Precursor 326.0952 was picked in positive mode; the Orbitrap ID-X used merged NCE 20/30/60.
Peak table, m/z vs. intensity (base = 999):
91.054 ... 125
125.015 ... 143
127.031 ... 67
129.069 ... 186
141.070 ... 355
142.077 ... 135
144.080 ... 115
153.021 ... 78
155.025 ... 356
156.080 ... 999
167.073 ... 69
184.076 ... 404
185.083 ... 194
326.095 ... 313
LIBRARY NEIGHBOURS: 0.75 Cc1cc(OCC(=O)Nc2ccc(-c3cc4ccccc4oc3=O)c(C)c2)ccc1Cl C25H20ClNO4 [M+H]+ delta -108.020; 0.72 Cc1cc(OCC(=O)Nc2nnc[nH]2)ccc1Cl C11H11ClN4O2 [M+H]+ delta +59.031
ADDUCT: [M+H]+
NEUTRAL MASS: 325.0870
FORMULA: C19H16ClNO2
PRECURSOR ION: C19H17ClNO2+
FRAGMENTS: 184.076 C12H10NO+; 156.080 C11H10N+; 155.025 C8H8ClO+
SMILES: Cc1cc(OCC(=O)Nc2cccc3ccccc23)ccc1Cl
